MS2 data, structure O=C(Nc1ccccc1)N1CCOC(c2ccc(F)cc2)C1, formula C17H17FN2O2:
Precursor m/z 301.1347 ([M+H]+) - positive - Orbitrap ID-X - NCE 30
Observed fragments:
(123.0603,60)(C8H8F+) (136.0556,26)(C8H7FN+) (137.0634,54)(C8H8FN+) (138.0713,47)(C8H9FN+) (147.0604,42)(C10H8F+)
(164.0870,105)(C10H11FN+) (182.0975,999)(C10H13FNO+)
